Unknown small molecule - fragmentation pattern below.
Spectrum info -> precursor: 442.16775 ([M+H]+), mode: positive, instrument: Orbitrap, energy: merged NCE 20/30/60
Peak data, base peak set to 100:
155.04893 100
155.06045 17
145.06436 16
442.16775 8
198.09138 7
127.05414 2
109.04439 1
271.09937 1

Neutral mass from [M+H]+: 442.16775 - 1.0073 = 441.1605 Da.
Searched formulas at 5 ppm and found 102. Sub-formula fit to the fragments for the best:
C17H22ClF2N9O +0.2 ppm, 100%
C16H22F2N9O2P +0.6 ppm, 100%
C25H20FN5O2 +0.8 ppm, 100%
C22H21F2N5O3 -1.8 ppm, 100%
Product-ion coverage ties C25H20FN5O2 with C22H21F2N5O3; formula assigned as C25H20FN5O2 (+0.8 ppm, RDBE 18).
Breaking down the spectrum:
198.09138 C13H12NO+, loss of C12H9FN4O
155.04893 C11H7O+, loss of C14H14FN5O
Fragment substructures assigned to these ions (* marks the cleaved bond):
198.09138 *CCNC(=O)c1cccc2ccccc12
155.04893 *C(=O)c1cccc2ccccc12
These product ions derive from O=C(NCCn1ncc2c(=O)n(Cc3ccc(F)cc3)cnc21)c1cccc2ccccc12, molecular formula C25H20FN5O2.
